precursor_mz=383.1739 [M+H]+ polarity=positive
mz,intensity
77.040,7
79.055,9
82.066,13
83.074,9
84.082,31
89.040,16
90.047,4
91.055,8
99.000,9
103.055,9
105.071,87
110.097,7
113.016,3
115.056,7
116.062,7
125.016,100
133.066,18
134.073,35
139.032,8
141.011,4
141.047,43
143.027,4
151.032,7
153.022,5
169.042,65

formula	C19H27ClN2O4
fragments	169.042 C9H10ClO+, 141.047 C8H10Cl+, 133.066 C9H9O+, 125.016 C7H6Cl+, 105.071 C8H9+, 89.040 C7H5+, 84.082 C5H10N+, 82.066 C5H8N+
smiles	CCN(CC(=O)O)C1CCN(C(=O)C(C)Oc2cc(C)ccc2Cl)CC1
instrument	Bruker timsTOF Pro 2
collision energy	60 eV
ccs	187.3
